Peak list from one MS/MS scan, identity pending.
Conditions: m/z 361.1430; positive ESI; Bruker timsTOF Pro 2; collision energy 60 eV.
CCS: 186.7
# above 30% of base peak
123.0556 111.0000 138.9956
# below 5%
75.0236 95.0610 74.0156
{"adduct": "[M+H]+", "formula": "C18H21ClN4O2", "smiles": "Cc1[nH]nc(C(=O)N2CCCN(C(=O)c3cccc(Cl)c3)CC2)c1C"}
